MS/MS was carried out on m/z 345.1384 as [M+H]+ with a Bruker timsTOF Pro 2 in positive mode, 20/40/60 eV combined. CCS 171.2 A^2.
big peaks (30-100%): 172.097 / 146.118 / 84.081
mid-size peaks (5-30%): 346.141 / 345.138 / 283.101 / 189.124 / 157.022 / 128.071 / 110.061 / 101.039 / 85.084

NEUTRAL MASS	344.1303
CANDIDATE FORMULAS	C18H26Cl2O2 (+0.4 ppm), C16H22ClFN2O3 (+2.4 ppm), C12H20F4N4OS (+5.0 ppm), C21H22ClFO (-9.3 ppm), C10H21FN4O8 (-9.4 ppm); 72 CHNOPSFCl formulas within 10 ppm
FORMULA	C16H22ClFN2O3
PRECURSOR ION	C16H23ClFN2O3+
FRAGMENTS	283.101 C14H17ClFN2O+, 189.124 C8H17N2O3+, 172.097 C8H14NO3+, 157.022 C8H7ClF+, 146.118 C7H16NO2+, 128.071 C6H10NO2+, 110.061 C6H8NO+, 84.081 C5H10N+
DIAGNOSTIC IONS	84.081 = tetrahydropyridinium (piperidine type)
SMILES	CC(NC(=O)N1CCCC(OCCO)C1)c1c(F)cccc1Cl
